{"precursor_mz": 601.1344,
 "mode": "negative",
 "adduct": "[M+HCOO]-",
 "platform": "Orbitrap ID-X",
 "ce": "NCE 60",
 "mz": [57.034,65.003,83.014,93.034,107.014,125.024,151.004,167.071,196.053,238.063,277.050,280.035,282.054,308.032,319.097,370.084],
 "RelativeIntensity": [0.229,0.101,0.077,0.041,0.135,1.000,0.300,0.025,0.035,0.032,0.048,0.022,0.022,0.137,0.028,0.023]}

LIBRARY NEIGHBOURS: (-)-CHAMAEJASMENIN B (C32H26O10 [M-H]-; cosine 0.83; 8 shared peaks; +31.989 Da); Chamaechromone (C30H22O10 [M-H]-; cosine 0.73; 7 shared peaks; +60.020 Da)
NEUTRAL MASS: 556.1369
FORMULA: C31H24O10
FRAGMENTS: 308.032 C17H8O6-; 277.050 C17H9O4-; 151.004 C7H3O4-; 125.024 C6H5O3-; 107.014 C6H3O2-; 83.014 C4H3O2-; 65.003 C4HO-; 57.034 C3H5O-
NP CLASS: Shikimates and Phenylpropanoids; Flavonoids; Flavanones
GROUPS: ketone, phenol, methoxy, benzene ring
NAME: Sikokianin C
SMILES: COc1ccc(C2Oc3cc(O)cc(O)c3C(=O)C2C2C(=O)c3c(O)cc(O)cc3OC2c2ccc(O)cc2)cc1
REPORTED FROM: Wikstroemia indica, Wikstroemia sikokiana, Stellera chamaejasme
